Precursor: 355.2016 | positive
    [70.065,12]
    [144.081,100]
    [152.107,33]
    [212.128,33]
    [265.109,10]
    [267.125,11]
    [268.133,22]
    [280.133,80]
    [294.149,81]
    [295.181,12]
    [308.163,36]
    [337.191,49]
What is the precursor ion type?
[M+H]+
Candidate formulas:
C21H26N2O3 (-0.1 ppm), C15H27N6O2P (+2.9 ppm), C18H27FN2O4 (-3.3 ppm), C18H33ClF2S (-4.6 ppm); 21 CHNOPSFCl formulas within 5 ppm
Determine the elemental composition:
C21H26N2O3
Note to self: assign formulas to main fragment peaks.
337.191 C21H25N2O2+, 295.181 C19H23N2O+, 294.149 C19H20NO2+, 280.133 C18H18NO2+, 268.133 C17H18NO2+, 212.128 C11H18NO3+, 144.081 C10H10N+, 70.065 C4H8N+
Characteristic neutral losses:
H2O (water) to 337.191
DBE:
10
What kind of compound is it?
Eburnan-type alkaloids
Exam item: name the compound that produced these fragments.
vincamine
SMILES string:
CCC12CCCN3CCc4c(n(c5ccccc45)C(O)(C(=O)OC)C1)C32
Natural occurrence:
Vinca minor, Vinca major, Vinca erecta, Vinca herbacea and 4 more
Which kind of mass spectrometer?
Orbitrap ID-X
Collision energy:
NCE 45%
